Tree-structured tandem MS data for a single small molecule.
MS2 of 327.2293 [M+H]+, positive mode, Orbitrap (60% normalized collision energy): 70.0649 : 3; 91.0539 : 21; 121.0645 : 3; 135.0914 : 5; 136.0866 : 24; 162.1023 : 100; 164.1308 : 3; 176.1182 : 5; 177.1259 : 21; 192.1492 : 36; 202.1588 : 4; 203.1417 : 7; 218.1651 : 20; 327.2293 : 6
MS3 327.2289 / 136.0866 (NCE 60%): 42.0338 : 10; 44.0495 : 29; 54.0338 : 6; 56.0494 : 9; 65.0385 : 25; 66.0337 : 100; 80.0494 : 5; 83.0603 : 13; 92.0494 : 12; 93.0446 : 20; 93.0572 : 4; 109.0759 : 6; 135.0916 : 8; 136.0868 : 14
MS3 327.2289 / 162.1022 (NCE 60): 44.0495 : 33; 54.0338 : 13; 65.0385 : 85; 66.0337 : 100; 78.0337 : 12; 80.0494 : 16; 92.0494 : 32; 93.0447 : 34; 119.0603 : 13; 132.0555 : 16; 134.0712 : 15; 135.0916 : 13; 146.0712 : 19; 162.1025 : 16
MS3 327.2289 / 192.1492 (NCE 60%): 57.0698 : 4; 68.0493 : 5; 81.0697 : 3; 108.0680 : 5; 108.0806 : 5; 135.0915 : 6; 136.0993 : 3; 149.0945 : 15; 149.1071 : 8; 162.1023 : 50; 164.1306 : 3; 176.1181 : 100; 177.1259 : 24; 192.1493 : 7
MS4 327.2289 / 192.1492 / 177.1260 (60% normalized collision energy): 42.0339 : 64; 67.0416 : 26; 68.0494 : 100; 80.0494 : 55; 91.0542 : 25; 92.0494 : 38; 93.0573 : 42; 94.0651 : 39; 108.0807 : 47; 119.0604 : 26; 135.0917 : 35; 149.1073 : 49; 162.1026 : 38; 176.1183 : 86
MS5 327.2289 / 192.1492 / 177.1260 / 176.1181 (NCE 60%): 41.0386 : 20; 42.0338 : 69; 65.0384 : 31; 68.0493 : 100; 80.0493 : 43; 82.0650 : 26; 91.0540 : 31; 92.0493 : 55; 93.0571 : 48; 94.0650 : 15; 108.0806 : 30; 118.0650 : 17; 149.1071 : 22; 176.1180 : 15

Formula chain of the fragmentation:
C18H27N6+, minus C11H17N3 gives C7H10N3+
C18H27N6+, minus C9H15N3 gives C9H12N3+
C18H27N6+, minus C7H9N3 gives C11H18N3+, minus CH3 gives C10H15N3+, minus H gives C10H14N3+
1. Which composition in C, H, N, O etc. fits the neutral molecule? C18H26N6
2. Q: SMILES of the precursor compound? Cc1nc(N2CCN(c3ncncc3C)CC2)cc(C(C)(C)C)n1
3. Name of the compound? 4-tert-butyl-2-methyl-6-[4-(5-methylpyrimidin-4-yl)piperazin-1-yl]pyrimidine
